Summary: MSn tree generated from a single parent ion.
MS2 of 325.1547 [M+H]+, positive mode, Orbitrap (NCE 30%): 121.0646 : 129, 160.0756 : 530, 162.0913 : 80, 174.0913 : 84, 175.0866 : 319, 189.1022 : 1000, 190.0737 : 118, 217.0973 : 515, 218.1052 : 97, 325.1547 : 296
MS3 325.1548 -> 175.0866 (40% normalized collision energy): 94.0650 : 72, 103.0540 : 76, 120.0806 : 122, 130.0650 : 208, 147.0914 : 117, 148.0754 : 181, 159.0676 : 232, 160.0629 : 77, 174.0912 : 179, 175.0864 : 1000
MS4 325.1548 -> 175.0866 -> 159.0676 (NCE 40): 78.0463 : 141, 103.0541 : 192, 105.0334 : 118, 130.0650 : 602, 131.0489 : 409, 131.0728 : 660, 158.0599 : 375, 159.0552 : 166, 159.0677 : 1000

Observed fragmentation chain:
C19H21N2O3+ -(C9H10O2)-> C10H11N2O+ -(H2N)-> C10H9NO+
What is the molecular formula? C19H20N2O3
Best-matching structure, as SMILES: Cc1ccc(OCC(=O)NN=C2CCOc3c(C)cccc32)cc1
What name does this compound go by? N'-(8-methyl-2,3-dihydro-4H-chromen-4-ylidene)-2-(4-methylphenoxy)acetohydrazide
